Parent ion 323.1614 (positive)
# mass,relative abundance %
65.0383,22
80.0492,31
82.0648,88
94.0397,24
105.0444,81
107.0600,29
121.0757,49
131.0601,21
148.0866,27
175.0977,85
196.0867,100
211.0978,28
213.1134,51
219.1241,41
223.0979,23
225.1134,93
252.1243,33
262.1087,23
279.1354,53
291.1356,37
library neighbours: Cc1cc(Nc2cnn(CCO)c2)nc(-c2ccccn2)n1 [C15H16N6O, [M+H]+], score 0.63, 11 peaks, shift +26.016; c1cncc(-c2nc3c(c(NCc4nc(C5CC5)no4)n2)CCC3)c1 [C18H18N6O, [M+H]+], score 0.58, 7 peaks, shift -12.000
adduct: [M+H]+
formula: C17H18N6O
fragments: 291.1356 C16H15N6+, 279.1354 C15H15N6+, 213.1134 C12H13N4+, 196.0867 C12H10N3+, 121.0757 C7H9N2+
smiles: OCCn1cc(Nc2nc(-c3cccnc3)nc3c2CCC3)cn1
instrument: Orbitrap ID-X
collision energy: NCE 60%
